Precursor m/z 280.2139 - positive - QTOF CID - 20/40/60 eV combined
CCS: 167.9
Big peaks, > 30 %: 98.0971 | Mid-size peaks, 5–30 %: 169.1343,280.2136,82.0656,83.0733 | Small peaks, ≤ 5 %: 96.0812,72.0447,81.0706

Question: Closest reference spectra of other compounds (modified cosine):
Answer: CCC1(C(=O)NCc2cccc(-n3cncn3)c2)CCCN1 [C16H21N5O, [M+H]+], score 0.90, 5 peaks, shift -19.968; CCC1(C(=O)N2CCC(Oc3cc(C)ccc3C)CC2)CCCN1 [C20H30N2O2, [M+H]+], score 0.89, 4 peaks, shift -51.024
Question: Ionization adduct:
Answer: [M+H]+
Question: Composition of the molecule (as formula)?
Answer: C14H25N5O
Question: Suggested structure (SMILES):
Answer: CC(C)c1nncn1CCNC(=O)C1NCCC1(C)C
